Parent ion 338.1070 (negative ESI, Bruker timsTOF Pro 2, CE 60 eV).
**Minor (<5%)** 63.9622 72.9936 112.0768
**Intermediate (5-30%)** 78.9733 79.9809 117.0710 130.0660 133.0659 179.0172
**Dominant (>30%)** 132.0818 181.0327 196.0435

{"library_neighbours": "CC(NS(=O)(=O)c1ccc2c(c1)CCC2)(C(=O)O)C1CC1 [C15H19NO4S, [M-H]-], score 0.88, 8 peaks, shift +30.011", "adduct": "[M-H]-", "formula": "C16H21NO5S", "fragments": "196.0435 C9H10NO2S-; 181.0327 C9H9O2S-; 179.0172 C9H7O2S-; 117.0710 C9H9-; 79.9809 H2NO2S-", "smiles": "S(=O)(=O)(c1ccc2c(c1)CCC2)N1CCC(C(O)C(=O)O)CC1"}
